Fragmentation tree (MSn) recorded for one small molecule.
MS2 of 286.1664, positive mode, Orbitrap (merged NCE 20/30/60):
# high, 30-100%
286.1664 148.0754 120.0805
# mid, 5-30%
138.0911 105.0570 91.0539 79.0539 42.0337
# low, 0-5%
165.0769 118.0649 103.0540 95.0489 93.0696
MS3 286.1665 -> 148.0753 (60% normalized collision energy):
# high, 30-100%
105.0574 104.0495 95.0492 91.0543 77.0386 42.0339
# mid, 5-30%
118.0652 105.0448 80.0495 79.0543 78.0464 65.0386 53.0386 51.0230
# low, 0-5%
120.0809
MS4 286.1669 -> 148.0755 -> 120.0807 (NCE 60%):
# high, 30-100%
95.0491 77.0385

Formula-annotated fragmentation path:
C15H20N5O+ -(C6H10N4)-> C9H10NO+ -(CO)-> C8H10N+
Adduct	[M+H]+
Formula	C15H19N5O
Smiles	c1ccc(N(C)C)cc1C(=O)Nc1nnc(C)n1C1CC1
